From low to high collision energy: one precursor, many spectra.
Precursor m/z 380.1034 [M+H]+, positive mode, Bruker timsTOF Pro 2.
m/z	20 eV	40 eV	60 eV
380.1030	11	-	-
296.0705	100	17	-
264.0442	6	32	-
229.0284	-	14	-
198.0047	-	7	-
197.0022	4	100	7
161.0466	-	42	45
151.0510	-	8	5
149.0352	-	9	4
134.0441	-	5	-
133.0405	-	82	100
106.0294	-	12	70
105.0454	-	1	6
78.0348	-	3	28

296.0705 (C12H14N3O4S+) dominates at low energy and 133.0405 (C7H5N2O+) at high energy.
Question: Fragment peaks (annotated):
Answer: 296.0705 C12H14N3O4S+, 264.0442 C11H10N3O3S+, 229.0284 C8H9N2O4S+, 197.0022 C7H5N2O3S+, 133.0405 C7H5N2O+, 106.0294 C6H4NO+, 78.0348 C5H4N+
Question: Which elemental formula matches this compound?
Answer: C15H17N5O5S
Question: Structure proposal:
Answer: COC1CC(c2nc(C)no2)N(S(=O)(=O)c2cnc3onc(C)c3c2)C1
